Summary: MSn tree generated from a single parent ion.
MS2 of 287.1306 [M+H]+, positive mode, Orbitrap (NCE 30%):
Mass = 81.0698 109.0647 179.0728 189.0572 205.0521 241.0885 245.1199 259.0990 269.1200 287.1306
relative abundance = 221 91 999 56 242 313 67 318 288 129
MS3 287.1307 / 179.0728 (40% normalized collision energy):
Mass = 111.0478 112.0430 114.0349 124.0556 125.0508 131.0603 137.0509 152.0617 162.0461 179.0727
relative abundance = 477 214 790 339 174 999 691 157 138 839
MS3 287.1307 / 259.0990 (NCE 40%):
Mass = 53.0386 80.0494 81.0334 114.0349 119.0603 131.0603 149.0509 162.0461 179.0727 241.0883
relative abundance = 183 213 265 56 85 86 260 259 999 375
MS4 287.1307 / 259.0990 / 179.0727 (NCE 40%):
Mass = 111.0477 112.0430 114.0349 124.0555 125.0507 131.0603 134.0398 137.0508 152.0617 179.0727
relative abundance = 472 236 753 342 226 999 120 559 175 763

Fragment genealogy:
C15H16FN4O+, minus C7H8O gives C8H8FN4+
C15H16FN4O+, minus C2H4 gives C13H12FN4O+, minus C5H4O gives C8H8FN4+
FORMULA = C15H15FN4O
SMILES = O=C(Nc1ccn(-c2ncccc2F)n1)C1CC12CCC2
